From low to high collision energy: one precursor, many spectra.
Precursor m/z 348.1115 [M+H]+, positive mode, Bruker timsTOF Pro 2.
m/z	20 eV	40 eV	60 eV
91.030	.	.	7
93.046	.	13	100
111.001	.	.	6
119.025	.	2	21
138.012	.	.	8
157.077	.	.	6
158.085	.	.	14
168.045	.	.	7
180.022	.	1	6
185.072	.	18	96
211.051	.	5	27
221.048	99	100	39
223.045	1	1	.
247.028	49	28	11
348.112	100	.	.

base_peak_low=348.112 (C17H19ClN3O3+); base_peak_high=93.046 (C5H5N2+)
FORMULA: C17H18ClN3O3
SMILES: O=C(Nc1ccnc(Oc2ccccc2Cl)c1)NC1CC(CO)C1
